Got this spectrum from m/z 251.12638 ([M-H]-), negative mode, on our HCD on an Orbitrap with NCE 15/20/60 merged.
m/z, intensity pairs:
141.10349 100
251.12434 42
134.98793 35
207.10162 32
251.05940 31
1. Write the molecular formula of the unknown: C10H16N6O2
2. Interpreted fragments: 141.10349 C7H13N2O-
3. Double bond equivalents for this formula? 6
4. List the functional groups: amide; lactam; piperazine
5. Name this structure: 3-(propan-2-yl)-4-[2-(1H-1,2,3,4-tetrazol-1-yl)acetyl]piperazin-2-one
6. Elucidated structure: CC(C)C1C(=O)NCCN1C(=O)Cn1cnnn1
